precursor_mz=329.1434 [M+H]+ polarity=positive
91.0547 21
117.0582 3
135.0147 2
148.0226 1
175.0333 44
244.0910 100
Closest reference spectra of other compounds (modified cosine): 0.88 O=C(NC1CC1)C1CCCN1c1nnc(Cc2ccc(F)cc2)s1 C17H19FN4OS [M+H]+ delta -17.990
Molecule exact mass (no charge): 328.1358
Which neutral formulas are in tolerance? C9H22ClFN8S (+0.2 ppm), C17H20N4OS (+1.0 ppm), C13H23ClF2N2O3 (-1.2 ppm), C19H18F2N2O (-7.9 ppm), C9H21FN6O4S (+9.8 ppm); 48 CHNOPSFCl formulas within 10 ppm
Neutral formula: C17H20N4OS
Which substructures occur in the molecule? amide, benzene ring, pyrrolidine
What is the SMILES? O=C(NC1CC1)C1CCCN1c1nnc(Cc2ccccc2)s1
MS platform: Bruker timsTOF Pro 2
Collision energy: 40 eV
CCS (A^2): 182.2
